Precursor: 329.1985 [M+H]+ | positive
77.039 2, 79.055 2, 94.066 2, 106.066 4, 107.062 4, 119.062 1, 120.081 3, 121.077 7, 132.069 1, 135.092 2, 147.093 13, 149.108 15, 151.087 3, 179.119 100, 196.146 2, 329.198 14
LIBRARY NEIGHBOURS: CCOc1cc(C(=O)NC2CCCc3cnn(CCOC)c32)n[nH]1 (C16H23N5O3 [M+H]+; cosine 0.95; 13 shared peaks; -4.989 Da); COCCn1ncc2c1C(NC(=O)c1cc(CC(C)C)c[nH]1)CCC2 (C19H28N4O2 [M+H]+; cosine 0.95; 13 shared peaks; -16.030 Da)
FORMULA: C18H24N4O2
SMILES: C1(NC(=O)c2[nH]ccc2C2CC2)CCCc2cnn(CCOC)c21
INSTRUMENT: Bruker timsTOF Pro 2
COLLISION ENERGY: stepped 20/40/60 eV
